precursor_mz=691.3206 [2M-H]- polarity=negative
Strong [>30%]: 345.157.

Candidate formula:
C17H22N4O4
Give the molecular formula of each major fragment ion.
345.157 C17H21N4O4-
MS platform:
Bruker timsTOF Pro 2
CE:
20 eV
Collision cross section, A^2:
247.4
